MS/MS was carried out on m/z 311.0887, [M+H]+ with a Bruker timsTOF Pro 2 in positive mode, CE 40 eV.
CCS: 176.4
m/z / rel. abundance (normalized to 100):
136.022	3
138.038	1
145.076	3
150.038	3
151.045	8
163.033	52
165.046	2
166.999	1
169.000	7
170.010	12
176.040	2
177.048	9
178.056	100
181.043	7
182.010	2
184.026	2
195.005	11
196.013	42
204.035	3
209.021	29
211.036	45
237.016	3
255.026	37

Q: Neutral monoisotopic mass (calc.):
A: 310.0810
Q: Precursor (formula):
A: C14H19N2O2S2+
Q: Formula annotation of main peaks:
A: 255.026 C10H11N2O2S2+; 211.036 C9H11N2S2+; 209.021 C9H9N2S2+; 196.013 C8H8N2S2+; 163.033 C8H7N2S+
Q: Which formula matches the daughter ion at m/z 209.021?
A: C9H9N2S2+
Q: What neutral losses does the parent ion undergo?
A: C4H8 (butene) to 255.026; C5H8O2 (C5H8O2 (Boc group as isobutene + CO2)) to 211.036
Q: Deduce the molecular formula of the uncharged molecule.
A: C14H18N2O2S2
Q: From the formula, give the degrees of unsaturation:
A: 7
Q: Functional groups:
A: ester; thioether; thiophene; pyrimidine
Q: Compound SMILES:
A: Cc1sc2ncnc(SCC(=O)OC(C)(C)C)c2c1C
